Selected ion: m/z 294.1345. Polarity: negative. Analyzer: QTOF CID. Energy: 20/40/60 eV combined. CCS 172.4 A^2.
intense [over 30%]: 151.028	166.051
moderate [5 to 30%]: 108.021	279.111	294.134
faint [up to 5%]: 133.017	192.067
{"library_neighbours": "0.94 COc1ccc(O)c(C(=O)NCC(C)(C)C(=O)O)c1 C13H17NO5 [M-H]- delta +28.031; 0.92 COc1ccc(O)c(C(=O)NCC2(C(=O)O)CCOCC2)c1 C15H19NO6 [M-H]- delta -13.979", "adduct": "[M-H]-", "candidate_formulas": "C15H21NO5 (-0.7 ppm), C8H19ClFN9 (-6.2 ppm), C13H20F3NO3 (+7.6 ppm); 19 CHNOPSFCl formulas within 10 ppm", "formula": "C15H21NO5", "fragments": "279.111 C14H17NO5-; 166.051 C8H8NO3-; 151.028 C7H5NO3-", "smiles": "COc1ccc(O)c(C(=O)NCC(C)C(=O)OC(C)C)c1"}
